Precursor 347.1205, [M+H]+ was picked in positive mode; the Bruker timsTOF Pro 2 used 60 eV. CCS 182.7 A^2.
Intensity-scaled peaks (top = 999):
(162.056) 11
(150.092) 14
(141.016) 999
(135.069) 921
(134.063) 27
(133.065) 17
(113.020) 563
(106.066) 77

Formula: C18H16F2N2O3
Smiles: c1(F)ccc(C(=O)NCC(=O)N(C)c2ccc3c(c2)CCO3)cc1F
